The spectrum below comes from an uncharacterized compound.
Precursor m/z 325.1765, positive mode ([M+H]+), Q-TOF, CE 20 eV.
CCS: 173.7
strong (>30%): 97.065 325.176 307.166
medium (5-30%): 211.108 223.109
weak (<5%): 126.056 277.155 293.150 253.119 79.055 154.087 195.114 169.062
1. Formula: C16H24N2O5
2. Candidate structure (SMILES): o1nc(C(=O)N2CC(C)(C)OC3(CCCOC3)C2)cc1COC
